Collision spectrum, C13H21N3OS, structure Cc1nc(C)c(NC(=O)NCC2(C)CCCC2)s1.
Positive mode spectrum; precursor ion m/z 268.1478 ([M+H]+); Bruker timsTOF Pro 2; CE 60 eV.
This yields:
+++ (over 30%):
70.029,70.996,85.970,86.006,114.001,155.028
++ (5 to 30%):
68.050,88.022,112.022,129.048
+ (up to 5%):
95.060,102.037
